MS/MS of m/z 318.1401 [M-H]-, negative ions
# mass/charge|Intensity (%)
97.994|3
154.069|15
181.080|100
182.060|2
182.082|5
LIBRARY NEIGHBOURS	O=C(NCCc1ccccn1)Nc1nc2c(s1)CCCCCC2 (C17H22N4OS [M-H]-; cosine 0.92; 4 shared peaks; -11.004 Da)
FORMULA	C15H21N5OS
FRAGMENTS	181.080 C9H13N2S-, 154.069 C8H12NS-, 97.994 C3H2N2S-
SMILES	n1(CCNC(=O)Nc2nc3c(s2)CCCCCC3)cccn1
NAME	1-{4H,5H,6H,7H,8H,9H-cycloocta[d][1,3]thiazol-2-yl}-3-[2-(1H-pyrazol-1-yl)ethyl]urea
INSTRUMENT	Bruker timsTOF Pro 2
COLLISION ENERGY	40 eV
CCS	182.0
